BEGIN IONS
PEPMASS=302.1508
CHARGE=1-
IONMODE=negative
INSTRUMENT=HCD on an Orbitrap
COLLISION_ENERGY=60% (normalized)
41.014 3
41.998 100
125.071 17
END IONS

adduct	[M-H]-
formula	C16H21N3O3
fragments	41.998 CNO-
smiles	CCCCC(=O)Nc1nonc1-c1ccc(OCC)c(C)c1
